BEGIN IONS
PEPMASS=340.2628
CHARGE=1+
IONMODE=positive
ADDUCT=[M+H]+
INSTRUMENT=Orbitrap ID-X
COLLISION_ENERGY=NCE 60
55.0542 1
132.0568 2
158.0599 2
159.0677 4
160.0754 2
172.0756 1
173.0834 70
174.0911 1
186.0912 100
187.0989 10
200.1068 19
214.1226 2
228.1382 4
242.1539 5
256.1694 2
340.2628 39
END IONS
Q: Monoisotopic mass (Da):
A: 339.2562
Q: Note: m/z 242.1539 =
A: C16H20NO+
Q: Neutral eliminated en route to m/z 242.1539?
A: C7H14
Q: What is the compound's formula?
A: C23H33NO
Q: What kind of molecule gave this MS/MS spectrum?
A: Organoheterocyclic compounds > Quinolines and derivatives
Q: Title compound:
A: Evocarpine
Q: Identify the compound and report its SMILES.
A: C(C=CCCCC)CCCCCCc1cc(=O)c2ccccc2n1C
Q: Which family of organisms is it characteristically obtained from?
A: Rutaceae
